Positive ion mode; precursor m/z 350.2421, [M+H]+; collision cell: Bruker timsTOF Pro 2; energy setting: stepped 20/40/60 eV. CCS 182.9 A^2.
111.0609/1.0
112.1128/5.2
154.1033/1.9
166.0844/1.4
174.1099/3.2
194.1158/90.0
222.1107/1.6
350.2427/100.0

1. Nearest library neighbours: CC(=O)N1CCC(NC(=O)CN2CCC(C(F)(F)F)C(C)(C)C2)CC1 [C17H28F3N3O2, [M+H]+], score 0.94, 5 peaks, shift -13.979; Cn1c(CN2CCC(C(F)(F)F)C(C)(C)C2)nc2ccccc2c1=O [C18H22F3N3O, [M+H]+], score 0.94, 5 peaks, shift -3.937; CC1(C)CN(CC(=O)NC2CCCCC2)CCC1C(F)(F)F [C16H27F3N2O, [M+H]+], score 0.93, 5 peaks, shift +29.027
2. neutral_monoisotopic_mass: 349.2341
3. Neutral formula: C17H30F3N3O
4. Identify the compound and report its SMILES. CCN1CCC(NC(=O)CN2CCC(C(F)(F)F)C(C)(C)C2)CC1
